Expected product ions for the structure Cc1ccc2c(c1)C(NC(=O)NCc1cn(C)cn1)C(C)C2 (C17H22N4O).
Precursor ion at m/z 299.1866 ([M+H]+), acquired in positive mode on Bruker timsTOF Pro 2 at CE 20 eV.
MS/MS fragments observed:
**tall** 145.102 / 112.087 / 95.061
**medium** 155.093 / 138.067
Ion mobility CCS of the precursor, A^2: 177.4
